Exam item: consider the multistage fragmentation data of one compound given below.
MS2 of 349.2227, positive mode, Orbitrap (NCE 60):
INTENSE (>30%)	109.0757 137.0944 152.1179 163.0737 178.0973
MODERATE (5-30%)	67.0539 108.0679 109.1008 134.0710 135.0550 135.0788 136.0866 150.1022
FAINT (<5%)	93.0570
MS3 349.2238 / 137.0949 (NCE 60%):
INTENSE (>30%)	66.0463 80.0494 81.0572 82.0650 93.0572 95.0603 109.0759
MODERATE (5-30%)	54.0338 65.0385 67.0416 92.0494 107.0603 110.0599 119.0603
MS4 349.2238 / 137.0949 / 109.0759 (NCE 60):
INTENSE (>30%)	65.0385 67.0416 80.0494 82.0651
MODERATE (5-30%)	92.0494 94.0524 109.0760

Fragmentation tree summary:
C18H29N4O3+, minus C11H18NO3 gives C7H11N3+, minus CH2N gives C6H9N2+
What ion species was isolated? [M+H]+
So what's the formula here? C18H28N4O3
Inferred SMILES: Cc1ccc(NC(=O)NC(C)C2CC(C(=O)O)C2(C)C)c(N(C)C)n1
